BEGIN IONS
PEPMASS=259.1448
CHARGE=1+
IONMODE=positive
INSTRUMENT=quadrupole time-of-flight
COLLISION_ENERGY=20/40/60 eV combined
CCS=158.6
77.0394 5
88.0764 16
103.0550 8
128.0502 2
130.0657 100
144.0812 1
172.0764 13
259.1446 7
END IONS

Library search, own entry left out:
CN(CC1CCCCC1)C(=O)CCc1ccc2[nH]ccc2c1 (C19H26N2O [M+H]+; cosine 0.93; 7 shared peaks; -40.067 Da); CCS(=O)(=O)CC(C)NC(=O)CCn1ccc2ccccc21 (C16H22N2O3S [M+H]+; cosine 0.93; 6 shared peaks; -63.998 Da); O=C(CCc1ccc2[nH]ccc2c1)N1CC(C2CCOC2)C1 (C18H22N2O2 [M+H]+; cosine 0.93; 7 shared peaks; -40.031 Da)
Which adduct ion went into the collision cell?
[M+H]+
Mass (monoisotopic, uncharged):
258.1368
What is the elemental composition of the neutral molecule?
C15H18N2O2
Is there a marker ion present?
130.0657 = indolylmethyl (quinolinium), 77.0394 = phenyl
Substructures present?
amide, benzene ring, indole, morpholine
Compound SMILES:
O=C(CCc1c[nH]c2ccccc12)N1CCOCC1
